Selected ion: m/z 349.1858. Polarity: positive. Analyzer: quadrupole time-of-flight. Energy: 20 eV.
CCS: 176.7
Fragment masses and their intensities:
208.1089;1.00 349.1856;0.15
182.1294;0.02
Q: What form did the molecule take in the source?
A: [M+H]+
Q: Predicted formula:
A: C15H23F3N4O2
Q: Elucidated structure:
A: Cc1noc(CC2CCCN(C(=O)NC(C(C)C)C(F)(F)F)C2)n1
